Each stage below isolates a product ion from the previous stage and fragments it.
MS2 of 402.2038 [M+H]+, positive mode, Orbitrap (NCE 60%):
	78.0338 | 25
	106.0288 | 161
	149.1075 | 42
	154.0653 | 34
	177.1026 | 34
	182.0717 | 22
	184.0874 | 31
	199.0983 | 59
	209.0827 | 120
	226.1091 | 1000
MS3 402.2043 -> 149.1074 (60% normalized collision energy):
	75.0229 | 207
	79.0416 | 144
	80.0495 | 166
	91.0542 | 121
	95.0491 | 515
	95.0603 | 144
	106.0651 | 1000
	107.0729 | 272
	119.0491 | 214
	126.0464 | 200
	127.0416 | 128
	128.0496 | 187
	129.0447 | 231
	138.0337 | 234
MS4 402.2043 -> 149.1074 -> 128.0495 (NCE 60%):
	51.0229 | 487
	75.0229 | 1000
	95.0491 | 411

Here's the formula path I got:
C22H24N7O+ -(C13H11N5O)-> C9H13N2+ -(H7N)-> C9H6N+
formula	C22H23N7O
smiles	Cc1ccc(-c2nn(C(C)(C)CNC(=O)c3ccncc3)c3ncnc(N)c23)cc1
